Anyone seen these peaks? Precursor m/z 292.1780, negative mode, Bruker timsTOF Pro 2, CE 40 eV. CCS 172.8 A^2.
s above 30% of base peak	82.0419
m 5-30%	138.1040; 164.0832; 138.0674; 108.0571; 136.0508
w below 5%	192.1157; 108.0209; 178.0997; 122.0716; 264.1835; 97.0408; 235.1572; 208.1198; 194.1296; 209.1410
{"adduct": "[M-H]-", "formula": "C14H23N5O2", "smiles": "CCC(C)n1nccc1NC(=O)C(C)N1CCNC(=O)C1", "name": "N-[1-(butan-2-yl)-1H-pyrazol-5-yl]-2-(3-oxopiperazin-1-yl)propanamide"}
